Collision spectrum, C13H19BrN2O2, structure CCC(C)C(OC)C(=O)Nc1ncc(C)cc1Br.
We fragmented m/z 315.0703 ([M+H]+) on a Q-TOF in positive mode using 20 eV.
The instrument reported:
97.0657 [0.02]; 101.0969 [0.16];
186.9878 [0.18]; 212.9665 [0.35];
226.9821 [0.04]; 255.0499 [0.24];
265.0344 [0.03]; 283.0451 [0.46];
315.0713 [1.00]
